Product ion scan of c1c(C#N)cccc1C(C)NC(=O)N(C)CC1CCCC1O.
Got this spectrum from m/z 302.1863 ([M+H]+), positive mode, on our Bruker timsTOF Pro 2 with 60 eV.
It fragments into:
'68.0488','2'; '70.0648','14'; '77.0384','42'; '79.0542','61'; '81.0697','100'; '101.0373','2'; '102.0460','3'; '103.0542','89'; '112.1123','38'; '128.0497','6'; '130.0653','53'
